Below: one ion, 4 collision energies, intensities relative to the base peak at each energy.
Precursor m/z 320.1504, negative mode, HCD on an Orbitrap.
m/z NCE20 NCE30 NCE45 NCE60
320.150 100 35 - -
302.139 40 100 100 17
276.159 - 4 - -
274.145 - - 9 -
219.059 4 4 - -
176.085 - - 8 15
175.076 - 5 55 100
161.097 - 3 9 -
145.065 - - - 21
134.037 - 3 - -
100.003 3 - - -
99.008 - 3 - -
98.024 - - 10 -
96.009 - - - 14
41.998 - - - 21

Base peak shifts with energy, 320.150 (C17H22NO5-) first, then 175.076 (C11H11O2-) at the top of the ramp.
ADDUCT: [M-H]-
FRAGMENTS: 302.139 C17H20NO4-, 176.085 C11H12O2-, 175.076 C11H11O2-, 145.065 C10H9O-, 96.009 C4H2NO2-, 41.998 CNO-
FORMULA: C17H23NO5
SMILES: COc1ccc(C2(CNC(=O)CCC(=O)O)CCOCC2)cc1
